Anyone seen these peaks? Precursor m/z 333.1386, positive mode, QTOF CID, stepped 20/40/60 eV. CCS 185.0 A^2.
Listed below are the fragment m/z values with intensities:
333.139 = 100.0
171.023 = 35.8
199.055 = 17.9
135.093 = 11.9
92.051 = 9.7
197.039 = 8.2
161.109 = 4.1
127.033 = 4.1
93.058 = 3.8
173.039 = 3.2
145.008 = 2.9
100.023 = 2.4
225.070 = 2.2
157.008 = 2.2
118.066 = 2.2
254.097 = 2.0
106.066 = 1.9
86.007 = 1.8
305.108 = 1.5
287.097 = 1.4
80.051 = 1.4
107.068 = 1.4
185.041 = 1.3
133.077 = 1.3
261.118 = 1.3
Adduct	[M+H]+
Formula	C16H20N4O2S
Groups	ester; tertiary amine; pyridine; piperazine; thiazole
Smiles	CCOC(=O)c1cnc(N2CCN(Cc3ccccn3)CC2)s1
Name	ethyl 2-{4-[(pyridin-2-yl)methyl]piperazin-1-yl}-1,3-thiazole-5-carboxylate
